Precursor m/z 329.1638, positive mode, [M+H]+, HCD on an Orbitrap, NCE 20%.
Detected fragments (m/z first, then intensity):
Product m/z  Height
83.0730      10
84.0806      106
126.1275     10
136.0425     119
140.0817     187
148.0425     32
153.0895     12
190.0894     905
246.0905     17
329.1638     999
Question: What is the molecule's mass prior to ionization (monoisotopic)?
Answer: 328.1569
Question: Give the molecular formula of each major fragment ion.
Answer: 190.0894 C8H16NO2S+, 140.0817 C6H10N3O+, 136.0425 C4H10NO2S+
Question: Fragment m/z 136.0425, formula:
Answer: C4H10NO2S+
Question: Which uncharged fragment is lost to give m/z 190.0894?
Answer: C6H9N3O
Question: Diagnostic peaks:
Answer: 84.0806 = tetrahydropyridinium (piperidine type)
Question: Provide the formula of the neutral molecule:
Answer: C14H24N4O3S
Question: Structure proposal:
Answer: n1ccnc(OC2CCCN(S(=O)(=O)CCC)C2)c1N(C)C
